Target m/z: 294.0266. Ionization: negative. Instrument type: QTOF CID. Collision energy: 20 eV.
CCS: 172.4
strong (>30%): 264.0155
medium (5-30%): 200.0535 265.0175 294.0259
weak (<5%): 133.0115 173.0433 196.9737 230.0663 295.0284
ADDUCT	[M-H]-
FORMULA	C13H13NO3S2
SMILES	O=S(=O)(NC1C2COCC21)c1csc2ccccc12
